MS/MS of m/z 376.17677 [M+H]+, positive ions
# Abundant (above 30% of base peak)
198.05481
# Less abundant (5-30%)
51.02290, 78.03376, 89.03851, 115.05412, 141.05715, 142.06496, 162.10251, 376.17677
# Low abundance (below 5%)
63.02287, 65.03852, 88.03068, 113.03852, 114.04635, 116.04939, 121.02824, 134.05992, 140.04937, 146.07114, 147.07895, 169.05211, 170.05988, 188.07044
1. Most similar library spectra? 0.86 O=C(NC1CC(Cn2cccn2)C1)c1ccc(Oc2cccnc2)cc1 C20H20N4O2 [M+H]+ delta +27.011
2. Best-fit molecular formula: C21H21N5O2
3. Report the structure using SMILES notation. Nc1nccc(C2CCCN(C(=O)c3ccc(Oc4cccnc4)cc3)C2)n1
4. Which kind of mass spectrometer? Orbitrap ID-X, MSn scans merged into one pseudo-MS2
5. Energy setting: merged NCE 20/30/40/60
